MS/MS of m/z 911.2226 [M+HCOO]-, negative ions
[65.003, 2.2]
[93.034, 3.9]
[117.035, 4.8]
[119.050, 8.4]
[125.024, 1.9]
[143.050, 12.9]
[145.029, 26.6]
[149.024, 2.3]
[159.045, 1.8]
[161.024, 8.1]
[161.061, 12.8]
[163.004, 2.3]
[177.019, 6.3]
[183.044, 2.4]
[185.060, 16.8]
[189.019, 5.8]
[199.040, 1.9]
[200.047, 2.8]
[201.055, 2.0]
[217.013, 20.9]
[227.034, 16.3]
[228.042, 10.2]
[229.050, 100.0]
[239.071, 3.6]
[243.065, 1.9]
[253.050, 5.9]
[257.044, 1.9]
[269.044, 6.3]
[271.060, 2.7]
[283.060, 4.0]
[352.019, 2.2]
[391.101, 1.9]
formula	C42H42O20
fragments	93.034 C6H5O-
class	Coumarins and derivatives / Coumarin glycosides
smiles	c1cc(C2c3c(cc(O)cc3OC3OC(CO)C(O)C(O)C3O)OC(=O)C2C2C(=O)Oc3cc(O)cc(OC4OC(CO)C(O)C(O)C4O)c3C2c2ccc(O)cc2)ccc1O
instrument	Orbitrap ID-X
collision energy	merged NCE 15/20/60
